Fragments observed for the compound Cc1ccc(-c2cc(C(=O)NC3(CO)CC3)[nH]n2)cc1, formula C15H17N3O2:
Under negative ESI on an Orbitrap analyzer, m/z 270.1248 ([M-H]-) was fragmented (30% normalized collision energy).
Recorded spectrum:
157.0766 [100],
112.0400 [35],
270.1243 [27],
240.1138 [17],
226.1344 [14],
171.0924 [7],
252.1138 [7],
41.9981 [7],
162.0470 [6],
84.0449 [6],
40.0189 [5],
241.0848 [4]
